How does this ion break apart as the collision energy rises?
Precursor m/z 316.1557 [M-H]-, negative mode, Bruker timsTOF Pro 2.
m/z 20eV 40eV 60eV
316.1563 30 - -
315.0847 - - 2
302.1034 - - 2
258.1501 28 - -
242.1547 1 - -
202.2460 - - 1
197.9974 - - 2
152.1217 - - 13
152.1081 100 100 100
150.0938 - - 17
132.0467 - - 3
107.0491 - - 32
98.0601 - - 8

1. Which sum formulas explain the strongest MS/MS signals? 258.1501 C16H20NO2-, 152.1081 C9H14NO-, 150.0938 C9H12NO-, 107.0491 C7H7O-
2. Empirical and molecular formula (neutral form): C18H23NO4
3. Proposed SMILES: CN(Cc1ccc(OCC(=O)O)cc1)C(=O)C1CCC=CCC1
